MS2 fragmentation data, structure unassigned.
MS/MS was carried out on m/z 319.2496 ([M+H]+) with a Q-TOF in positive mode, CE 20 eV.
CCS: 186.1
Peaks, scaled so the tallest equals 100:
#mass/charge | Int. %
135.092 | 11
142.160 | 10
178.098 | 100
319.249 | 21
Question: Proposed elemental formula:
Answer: C18H30N4O
Question: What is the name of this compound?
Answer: N-({5H,6H,7H,8H-imidazo[1,2-a]pyridin-2-yl}methyl)-2,3-bis(propan-2-yl)azetidine-1-carboxamide
Question: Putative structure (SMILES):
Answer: CC(C)C1C(C(C)C)CN1C(=O)NCc1cn2c(n1)CCCC2
